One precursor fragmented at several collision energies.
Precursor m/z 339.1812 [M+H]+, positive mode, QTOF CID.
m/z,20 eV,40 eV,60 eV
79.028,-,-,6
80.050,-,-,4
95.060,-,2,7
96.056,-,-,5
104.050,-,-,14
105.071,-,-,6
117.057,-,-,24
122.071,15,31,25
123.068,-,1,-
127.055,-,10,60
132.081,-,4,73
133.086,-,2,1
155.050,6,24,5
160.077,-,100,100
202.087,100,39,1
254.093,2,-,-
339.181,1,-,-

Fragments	155.050 C11H7O+; 127.055 C10H7+; 122.071 C6H8N3+
Formula	C19H22N4O2
Smiles	c12ccccc1ccc(C(=O)NC(C)(C)c1noc(CN(C)C)n1)c2
Name	N-(2-{5-[(dimethylamino)methyl]-1,2,4-oxadiazol-3-yl}propan-2-yl)naphthalene-2-carboxamide
